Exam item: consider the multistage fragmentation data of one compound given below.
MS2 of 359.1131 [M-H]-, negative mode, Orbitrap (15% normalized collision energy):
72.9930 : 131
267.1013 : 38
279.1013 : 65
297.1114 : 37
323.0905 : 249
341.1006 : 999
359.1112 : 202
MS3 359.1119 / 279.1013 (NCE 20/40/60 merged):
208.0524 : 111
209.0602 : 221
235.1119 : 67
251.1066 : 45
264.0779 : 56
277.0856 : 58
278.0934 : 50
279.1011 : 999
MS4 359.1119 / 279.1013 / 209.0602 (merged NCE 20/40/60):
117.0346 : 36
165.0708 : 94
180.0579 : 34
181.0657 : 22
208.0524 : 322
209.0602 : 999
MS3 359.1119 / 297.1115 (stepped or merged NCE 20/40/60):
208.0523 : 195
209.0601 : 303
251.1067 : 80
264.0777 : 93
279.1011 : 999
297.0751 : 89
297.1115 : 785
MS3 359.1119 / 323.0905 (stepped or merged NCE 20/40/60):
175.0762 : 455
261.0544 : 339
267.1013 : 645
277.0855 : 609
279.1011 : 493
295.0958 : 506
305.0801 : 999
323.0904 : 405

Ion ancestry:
C19H19O7-, minus CH4O4 gives C18H15O3-
C19H19O7-, minus CH2O3 gives C18H17O4-
C19H19O7-, minus H4O2 gives C19H15O5-
Question: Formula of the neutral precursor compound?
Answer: C19H20O7
Question: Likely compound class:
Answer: Benzenoids > Tetralins
Question: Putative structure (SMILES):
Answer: CC1CC(=O)C2C(O)(C1)CC(O)C13OC21C(=O)c1cccc(O)c1C3O
